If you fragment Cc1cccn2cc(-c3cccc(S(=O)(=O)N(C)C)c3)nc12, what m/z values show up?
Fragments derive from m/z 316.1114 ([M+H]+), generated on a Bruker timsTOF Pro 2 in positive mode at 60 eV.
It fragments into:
92.0498	16
104.0497	5
129.0455	2
180.0806	9
181.0793	7
182.0843	5
192.0689	4
193.0760	5
205.0766	7
206.0841	19
207.0923	100
208.0992	54
Ion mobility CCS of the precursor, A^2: 177.6
